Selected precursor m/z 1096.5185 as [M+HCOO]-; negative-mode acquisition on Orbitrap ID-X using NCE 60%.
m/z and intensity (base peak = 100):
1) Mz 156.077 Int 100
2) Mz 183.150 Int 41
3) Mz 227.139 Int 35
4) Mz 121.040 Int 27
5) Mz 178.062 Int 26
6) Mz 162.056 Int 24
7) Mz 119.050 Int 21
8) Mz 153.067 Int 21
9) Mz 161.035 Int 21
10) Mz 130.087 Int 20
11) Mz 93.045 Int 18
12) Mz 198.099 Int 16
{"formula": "C52H69N13O11", "class": "Carboxylic acids and derivatives / Amino acids, peptides, and analogues", "smiles": "CCC(C)C(NC(=O)C1CCCN1C(=O)C(Cc1cnc[nH]1)NC(=O)C(CCCCNC(=O)C(CCCN=C(N)N)NC(=O)OCc1ccccc1)NC(=O)C(Cc1ccc(O)cc1)NC(=O)c1cccnc1)C(=O)O"}
